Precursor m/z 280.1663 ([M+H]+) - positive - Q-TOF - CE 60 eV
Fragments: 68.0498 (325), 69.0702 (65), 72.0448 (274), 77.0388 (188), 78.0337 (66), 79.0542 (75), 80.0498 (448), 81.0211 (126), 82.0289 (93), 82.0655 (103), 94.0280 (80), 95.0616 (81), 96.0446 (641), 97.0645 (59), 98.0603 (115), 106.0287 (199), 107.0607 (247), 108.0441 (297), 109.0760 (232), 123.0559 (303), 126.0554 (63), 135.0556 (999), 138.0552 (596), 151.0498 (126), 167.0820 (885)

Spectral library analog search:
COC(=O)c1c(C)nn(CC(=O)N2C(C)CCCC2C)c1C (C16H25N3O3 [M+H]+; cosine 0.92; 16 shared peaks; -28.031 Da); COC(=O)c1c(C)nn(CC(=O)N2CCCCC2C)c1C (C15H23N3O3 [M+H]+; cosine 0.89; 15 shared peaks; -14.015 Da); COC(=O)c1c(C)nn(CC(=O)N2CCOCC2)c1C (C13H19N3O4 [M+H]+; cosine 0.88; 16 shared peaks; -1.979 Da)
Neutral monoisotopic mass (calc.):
279.1583
Predicted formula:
C14H21N3O3
Translate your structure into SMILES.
O=C(Cn1nc(C)c(C(=O)OC)c1C)NC1CCCC1
Substance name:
methyl 1-[(cyclopentylcarbamoyl)methyl]-3,5-dimethyl-1H-pyrazole-4-carboxylate
